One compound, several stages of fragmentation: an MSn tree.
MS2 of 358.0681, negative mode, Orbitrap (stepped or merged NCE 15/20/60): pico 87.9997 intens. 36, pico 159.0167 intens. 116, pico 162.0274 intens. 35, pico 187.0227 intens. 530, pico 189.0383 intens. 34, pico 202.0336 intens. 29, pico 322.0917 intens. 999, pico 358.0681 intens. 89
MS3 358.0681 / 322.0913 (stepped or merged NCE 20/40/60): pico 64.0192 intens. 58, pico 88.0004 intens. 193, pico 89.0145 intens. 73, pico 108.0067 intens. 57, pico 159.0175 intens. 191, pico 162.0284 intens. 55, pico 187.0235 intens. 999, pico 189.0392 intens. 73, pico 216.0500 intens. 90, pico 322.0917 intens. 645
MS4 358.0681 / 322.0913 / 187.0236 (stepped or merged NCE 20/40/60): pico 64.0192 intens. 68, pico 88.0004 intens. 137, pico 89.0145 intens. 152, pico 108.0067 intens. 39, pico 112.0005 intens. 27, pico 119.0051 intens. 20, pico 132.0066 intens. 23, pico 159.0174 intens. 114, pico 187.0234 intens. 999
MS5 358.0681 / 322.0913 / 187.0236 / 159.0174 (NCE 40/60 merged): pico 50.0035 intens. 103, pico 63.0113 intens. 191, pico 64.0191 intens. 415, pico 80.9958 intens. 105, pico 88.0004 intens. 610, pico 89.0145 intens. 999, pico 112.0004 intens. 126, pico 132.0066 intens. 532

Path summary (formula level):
C14H12ClF3N5O-, minus ClH gives C14H11F3N5O-, minus C8H9NO gives C6H2F3N4-, minus N2 gives C6H2F3N2-
adduct: [M+Cl]-
formula: C14H12F3N5O
smiles: OC(CNc1ccc2nnc(C(F)(F)F)n2n1)c1ccccc1
